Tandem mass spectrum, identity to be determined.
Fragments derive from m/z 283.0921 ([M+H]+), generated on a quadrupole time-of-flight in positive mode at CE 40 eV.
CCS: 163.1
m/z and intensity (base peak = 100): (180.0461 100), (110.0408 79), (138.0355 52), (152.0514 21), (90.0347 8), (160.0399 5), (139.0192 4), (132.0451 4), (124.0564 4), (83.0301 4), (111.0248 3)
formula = C13H15FN2O2S
name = N-[2-fluoro-5-(thiomorpholine-4-carbonyl)phenyl]acetamide
smiles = CC(=O)Nc1cc(C(=O)N2CCSCC2)ccc1F
